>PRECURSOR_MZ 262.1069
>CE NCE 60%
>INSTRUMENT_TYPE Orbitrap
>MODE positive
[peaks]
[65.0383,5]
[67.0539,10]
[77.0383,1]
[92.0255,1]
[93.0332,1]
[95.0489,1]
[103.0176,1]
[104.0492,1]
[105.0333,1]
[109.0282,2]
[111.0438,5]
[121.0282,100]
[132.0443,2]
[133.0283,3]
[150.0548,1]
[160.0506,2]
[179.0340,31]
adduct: [M+H]+
formula: C14H15NO4
precursor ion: C14H16NO4+
fragments: 179.0340 C9H7O4+, 121.0282 C7H5O2+, 67.0539 C5H7+, 65.0383 C5H5+
smiles: C1CC=CCN1C(=O)c1ccc(OCC(=O)O)cc1
